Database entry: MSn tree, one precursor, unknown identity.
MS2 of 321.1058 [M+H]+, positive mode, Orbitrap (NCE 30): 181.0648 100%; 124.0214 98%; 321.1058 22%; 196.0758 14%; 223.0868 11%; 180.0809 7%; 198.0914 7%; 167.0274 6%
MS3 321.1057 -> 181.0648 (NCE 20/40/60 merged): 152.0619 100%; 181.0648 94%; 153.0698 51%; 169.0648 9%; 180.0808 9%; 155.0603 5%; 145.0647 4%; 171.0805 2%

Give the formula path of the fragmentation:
C19H17N2OS+ -(C6H8N2S)-> C13H9O+
Top-ranked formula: C19H16N2OS. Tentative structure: Cc1ccc(C=NNC(=O)c2ccc(-c3ccccc3)cc2)s1.
